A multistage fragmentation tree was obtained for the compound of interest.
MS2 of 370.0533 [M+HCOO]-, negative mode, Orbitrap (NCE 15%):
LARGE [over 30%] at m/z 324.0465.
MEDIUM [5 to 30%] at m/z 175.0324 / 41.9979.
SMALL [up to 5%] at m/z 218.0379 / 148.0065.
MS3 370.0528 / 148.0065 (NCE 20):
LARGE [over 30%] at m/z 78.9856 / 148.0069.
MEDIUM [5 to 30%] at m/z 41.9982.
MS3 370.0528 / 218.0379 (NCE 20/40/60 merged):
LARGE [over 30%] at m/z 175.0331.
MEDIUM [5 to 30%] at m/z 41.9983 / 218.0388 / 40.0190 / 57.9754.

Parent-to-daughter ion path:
C14H16N3O5S2-, minus C10H10N2O2S gives C4H6NO3S-
C14H16N3O5S2-, minus C4H8O4S gives C10H8N3OS-
formula	C13H15N3O3S2
smiles	n1sc(NC(=O)NCCS(C)(=O)=O)cc1-c1ccccc1
